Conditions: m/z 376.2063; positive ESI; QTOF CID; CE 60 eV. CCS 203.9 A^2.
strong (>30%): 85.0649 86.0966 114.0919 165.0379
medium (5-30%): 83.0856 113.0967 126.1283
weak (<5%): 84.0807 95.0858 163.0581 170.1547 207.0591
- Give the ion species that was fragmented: [M+H]+
- Which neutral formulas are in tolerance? C17H27F6NO (-1.8 ppm), C20H29N3O2S (+2.6 ppm), C19H31ClFNO3 (+3.7 ppm); 57 CHNOPSFCl formulas within 10 ppm
- Candidate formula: C20H29N3O2S
- Assign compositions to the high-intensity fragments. 207.0591 C10H11N2OS+, 126.1283 C8H16N+, 114.0919 C6H12NO+, 113.0967 C7H13O+, 86.0966 C5H12N+, 85.0649 C5H9O+, 84.0807 C5H10N+, 83.0856 C6H11+
- Canonical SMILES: CCN(Cc1nnc(-c2cc3c(s2)CCCC3)o1)C1CCOC(C)(C)C1
